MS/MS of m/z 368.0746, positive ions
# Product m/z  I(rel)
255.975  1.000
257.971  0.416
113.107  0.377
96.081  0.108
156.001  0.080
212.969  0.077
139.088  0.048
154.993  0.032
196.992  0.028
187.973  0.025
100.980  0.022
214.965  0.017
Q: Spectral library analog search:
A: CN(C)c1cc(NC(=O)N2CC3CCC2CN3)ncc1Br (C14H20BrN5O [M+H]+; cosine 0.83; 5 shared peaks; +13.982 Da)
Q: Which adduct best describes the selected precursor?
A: [M+H]+
Q: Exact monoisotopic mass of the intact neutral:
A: 367.0670
Q: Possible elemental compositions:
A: C15H15ClFN5OS (+0.9 ppm), C8H23ClN5O3PS2 (+1.3 ppm), C13H11F2N7O2S (+2.8 ppm), C12H19ClFN5OS2 (-8.3 ppm); 132 CHNOPSFCl formulas within 10 ppm
Q: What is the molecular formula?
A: C15H15ClFN5OS
Q: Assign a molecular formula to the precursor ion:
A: C15H16ClFN5OS+
Q: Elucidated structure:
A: O=C(Nc1nnc(-c2c(F)cccc2Cl)s1)N1CC2CCC1CN2
Q: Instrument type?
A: Bruker timsTOF Pro 2
Q: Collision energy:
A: 40 eV
Q: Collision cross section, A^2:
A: 184.3
